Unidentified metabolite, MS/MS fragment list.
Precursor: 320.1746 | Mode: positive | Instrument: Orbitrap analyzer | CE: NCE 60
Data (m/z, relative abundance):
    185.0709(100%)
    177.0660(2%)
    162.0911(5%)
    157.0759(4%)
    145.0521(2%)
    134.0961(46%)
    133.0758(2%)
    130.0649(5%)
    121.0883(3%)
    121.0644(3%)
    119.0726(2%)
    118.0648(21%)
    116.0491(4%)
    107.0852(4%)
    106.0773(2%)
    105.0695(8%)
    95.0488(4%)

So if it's [M+H]+, the molecule itself is 320.1746 - 1.0073 = 319.1673 Da.
10 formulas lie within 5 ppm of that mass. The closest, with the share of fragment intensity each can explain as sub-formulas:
C13H18FN9 +1.3 ppm, 47%
C20H21N3O -3.6 ppm, 99%
C12H23ClFN7 -4.5 ppm, 79%
In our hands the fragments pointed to C20H21N3O: -3.6 ppm, RDBE 12.
Key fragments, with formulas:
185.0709 C11H9N2O+, loss of C9H13N
134.0961 C9H12N+, loss of C11H10N2O
130.0649 C9H8N+, loss of C11H14N2O
118.0648 C8H8N+, loss of C12H14N2O
105.0695 C8H9+, loss of C12H13N3O
Candidate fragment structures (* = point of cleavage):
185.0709 *C(=O)c1cnn(-c2ccccc2)c1C
134.0961 *N(C)c1ccc(C)cc1C
105.0695 *c1ccc(C)cc1C
Compound: c1c(C)ccc(N(C)C(=O)c2cnn(-c3ccccc3)c2C)c1C; Formula: C20H21N3O
